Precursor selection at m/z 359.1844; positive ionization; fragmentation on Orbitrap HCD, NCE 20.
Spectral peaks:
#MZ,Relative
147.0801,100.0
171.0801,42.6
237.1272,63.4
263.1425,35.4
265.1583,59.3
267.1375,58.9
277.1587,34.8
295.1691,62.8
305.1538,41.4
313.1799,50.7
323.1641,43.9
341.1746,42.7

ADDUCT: [M+H]+
FORMULA: C21H26O5
SMILES: CC12C=CC(=O)C=C1CCC1C2C(=O)CC2(C)C1CCC2(O)C(=O)CO
NAME: prednisone
